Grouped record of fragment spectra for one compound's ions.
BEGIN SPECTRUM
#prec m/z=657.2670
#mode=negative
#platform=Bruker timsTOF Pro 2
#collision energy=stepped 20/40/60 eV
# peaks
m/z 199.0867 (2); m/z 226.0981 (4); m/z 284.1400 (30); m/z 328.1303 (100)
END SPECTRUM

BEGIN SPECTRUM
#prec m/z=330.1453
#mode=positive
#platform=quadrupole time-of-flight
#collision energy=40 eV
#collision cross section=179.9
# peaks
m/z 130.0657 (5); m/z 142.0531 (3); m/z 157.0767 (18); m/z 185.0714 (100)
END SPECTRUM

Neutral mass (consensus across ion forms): 329.1371 from 657.2670 as [2M-H]-; 329.1380 from 330.1453 as [M+H]+
Formula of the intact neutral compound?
C17H19N3O4
Fragment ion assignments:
from the [M+H]+ precursor, 185.0714 C11H9N2O+, 157.0767 C10H9N2+, 142.0531 C9H6N2+, 130.0657 C9H8N+
Structure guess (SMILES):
Cc1cnn(-c2ccc(C(=O)N3CCOCC3CC(=O)O)cc2)c1
